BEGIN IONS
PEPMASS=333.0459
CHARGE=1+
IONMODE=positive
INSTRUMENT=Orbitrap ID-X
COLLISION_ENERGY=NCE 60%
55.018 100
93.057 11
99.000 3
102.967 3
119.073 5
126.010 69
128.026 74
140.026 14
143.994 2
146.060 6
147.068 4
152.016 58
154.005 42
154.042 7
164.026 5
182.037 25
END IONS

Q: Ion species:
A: [M+H]+
Q: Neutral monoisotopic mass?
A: 332.0386
Q: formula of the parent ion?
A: C16H14ClN2O2S+
Q: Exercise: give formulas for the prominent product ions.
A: 182.037 C9H9ClNO+, 154.005 C7H5ClNO+, 152.016 C7H6NOS+, 140.026 C7H7ClN+, 128.026 C6H7ClN+, 126.010 C6H5ClN+, 93.057 C6H7N+, 55.018 C3H3O+
Q: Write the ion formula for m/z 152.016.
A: C7H6NOS+
Q: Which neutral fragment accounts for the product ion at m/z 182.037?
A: C7H5NOS
Q: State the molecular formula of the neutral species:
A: C16H13ClN2O2S
Q: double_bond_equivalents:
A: 11
Q: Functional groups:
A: amide; thioether; benzene ring; aryl chloride
Q: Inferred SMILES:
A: O=C(CCSc1nc2ccccc2o1)Nc1ccccc1Cl
Q: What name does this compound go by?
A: 3-(1,3-benzoxazol-2-ylsulfanyl)-N-(2-chlorophenyl)propanamide
